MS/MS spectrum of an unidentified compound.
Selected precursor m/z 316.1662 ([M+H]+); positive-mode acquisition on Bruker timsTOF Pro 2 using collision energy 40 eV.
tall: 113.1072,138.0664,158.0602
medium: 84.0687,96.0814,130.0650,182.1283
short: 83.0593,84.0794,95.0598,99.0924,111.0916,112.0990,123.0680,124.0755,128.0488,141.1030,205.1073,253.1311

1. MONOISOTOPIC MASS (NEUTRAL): 315.1583
2. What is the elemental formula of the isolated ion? C17H22N3O3+
3. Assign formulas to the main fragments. 158.0602 C10H8NO+; 130.0650 C9H8N+; 113.1072 C6H13N2+; 96.0814 C6H10N+; 95.0598 C5H7N2+; 84.0687 C4H8N2+
4. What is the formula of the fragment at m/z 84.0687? C4H8N2+
5. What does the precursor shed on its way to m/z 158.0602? C7H14N2O2
6. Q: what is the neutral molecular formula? C17H21N3O3
7. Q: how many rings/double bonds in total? 9
8. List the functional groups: amide; alcohol; tertiary amine; benzene ring; pyridine; piperidine
9. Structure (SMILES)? NC(=O)CC1(O)CCCN(Cc2cc3ccccc3[nH]c2=O)C1
